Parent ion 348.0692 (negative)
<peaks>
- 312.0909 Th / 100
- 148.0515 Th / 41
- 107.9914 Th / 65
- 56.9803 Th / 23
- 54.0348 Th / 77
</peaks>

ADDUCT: [M+Cl]-
CANDIDATE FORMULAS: C15H21ClNO2P (-0.1 ppm), C15H15N5OS (+0.2 ppm), C14H17ClFN3O2 (+1.5 ppm), C12H16FN5O2S (-3.4 ppm); 20 CHNOPSFCl formulas within 5 ppm
FORMULA: C15H15N5OS
FRAGMENTS: 148.0515 C7H6N3O-
SMILES: Cc1cc(CNC(=O)c2cc(-c3cccs3)nn2C)ncn1
INSTRUMENT: Orbitrap ID-X, MSn scans merged into one pseudo-MS2
COLLISION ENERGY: NCE 15/20/40/60 merged
